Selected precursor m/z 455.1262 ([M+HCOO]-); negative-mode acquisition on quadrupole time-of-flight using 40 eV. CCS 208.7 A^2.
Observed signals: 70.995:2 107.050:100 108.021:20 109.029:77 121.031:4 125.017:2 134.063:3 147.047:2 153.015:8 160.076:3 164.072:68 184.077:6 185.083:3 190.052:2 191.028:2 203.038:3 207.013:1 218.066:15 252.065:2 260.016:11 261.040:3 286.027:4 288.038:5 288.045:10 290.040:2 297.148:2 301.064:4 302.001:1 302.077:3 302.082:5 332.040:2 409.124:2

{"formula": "C22H22N2O4S", "smiles": "Cc1ccc(OCc2nc(CC(=O)NCC3COc4ccccc4O3)cs2)cc1"}
